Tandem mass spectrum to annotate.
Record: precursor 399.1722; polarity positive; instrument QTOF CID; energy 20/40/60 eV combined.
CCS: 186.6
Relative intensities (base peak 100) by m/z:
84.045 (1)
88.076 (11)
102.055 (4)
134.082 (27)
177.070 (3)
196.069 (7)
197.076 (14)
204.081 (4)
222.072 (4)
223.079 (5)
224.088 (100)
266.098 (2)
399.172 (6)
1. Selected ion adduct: [M+H]+
2. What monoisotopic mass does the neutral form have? 398.1642
3. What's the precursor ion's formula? C22H24FN2O4+
4. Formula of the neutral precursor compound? C22H23FN2O4
5. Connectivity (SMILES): COCC(C)(NC(=O)CCc1c(-c2ccc(F)cc2)[nH]c2ccccc12)C(=O)O
